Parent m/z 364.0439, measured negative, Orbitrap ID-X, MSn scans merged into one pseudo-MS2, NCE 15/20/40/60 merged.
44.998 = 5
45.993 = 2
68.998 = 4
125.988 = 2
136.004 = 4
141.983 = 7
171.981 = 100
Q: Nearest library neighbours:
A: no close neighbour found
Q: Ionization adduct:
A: [M+HCOO]-
Q: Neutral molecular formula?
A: C12H14ClNO7
Q: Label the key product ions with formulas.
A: 171.981 C6H3ClNO3-, 141.983 C6H3ClO2-, 136.004 C6H2NO3-, 68.998 C3HO2-, 44.998 CHO2-
Q: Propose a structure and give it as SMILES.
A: CC1OC(Oc2ccc([N+](=O)[O-])cc2Cl)C(O)C(O)C1O
